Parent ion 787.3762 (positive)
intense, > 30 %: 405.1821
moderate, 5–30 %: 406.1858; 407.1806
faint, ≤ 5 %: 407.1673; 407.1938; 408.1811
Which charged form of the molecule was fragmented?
[2M+Na]+
So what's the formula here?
C19H30N2O4S
Peak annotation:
405.1821 C19H30N2NaO4S+
Instrument:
Bruker timsTOF Pro 2
Energy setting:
40 eV
CCS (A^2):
282.3
